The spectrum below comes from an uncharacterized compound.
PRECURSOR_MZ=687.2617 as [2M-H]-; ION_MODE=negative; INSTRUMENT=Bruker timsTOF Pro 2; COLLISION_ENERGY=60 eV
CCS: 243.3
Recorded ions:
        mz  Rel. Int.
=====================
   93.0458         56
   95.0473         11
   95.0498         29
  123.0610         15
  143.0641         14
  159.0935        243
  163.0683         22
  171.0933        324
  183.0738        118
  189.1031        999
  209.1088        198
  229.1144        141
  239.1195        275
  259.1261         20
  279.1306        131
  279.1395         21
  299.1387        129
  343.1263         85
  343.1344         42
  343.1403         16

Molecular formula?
C16H19F3N2O3
Can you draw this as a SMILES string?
O=C(O)c1cccnc1N1CCC(C(F)(F)F)C2(CCOCC2)C1
